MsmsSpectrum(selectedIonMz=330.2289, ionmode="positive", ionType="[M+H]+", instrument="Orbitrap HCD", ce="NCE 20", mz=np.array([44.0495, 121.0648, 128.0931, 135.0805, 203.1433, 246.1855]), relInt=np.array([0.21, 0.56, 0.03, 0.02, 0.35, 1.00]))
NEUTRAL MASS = 329.2216
FORMULA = C18H27N5O
FRAGMENTS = 246.1855 C16H24NO+, 203.1433 C14H19O+, 128.0931 C4H10N5+, 121.0648 C8H9O+, 44.0495 C2H6N+
GROUPS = methoxy; secondary amine; benzene ring
SMILES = c1(C(C)NCC2(c3ccc(OC)cc3)CCCCC2)nnnn1C
